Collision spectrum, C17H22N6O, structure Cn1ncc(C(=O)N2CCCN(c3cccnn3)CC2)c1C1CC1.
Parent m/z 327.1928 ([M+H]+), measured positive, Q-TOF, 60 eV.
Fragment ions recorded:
peak(121.077, 100)
peak(94.066, 37)
peak(80.050, 35)
peak(105.045, 33)
peak(106.052, 16)
peak(93.058, 15)
peak(149.071, 10)
peak(93.046, 9)
peak(77.039, 7)
peak(92.051, 5)
peak(66.034, 4)
peak(104.051, 4)
peak(67.054, 3)
peak(65.039, 2)
Collision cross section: 173.7
